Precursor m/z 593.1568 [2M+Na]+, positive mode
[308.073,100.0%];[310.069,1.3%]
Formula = C13H16FNO3S
Instrument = Bruker timsTOF Pro 2
Collision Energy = 40 eV
Ccs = 234.4
